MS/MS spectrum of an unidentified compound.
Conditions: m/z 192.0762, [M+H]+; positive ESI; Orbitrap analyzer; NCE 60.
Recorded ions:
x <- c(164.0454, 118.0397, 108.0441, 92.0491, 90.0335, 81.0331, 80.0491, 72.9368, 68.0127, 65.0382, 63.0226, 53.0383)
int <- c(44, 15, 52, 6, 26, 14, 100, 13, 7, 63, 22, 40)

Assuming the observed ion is [M+H]+, M is 192.0762 - 1.0073 = 191.0689 Da.
C9H9N3O2 is the only composition matching at 5 ppm (delta -2.9 ppm, RDBE 7).
What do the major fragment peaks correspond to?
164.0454 C7H6N3O2+, loss of ethylene (C2H4)
118.0397 C6H4N3+, loss of C3H6O2 (methyl acetate or propionic acid)
Pieces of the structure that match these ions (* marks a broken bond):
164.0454 *n1nnc2cc(C(=O)O)ccc21
118.0397 *c1ccc2c(c1)nnn2*
We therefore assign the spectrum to CCn1nnc2cc(C(=O)O)ccc21, a compound of formula C9H9N3O2.
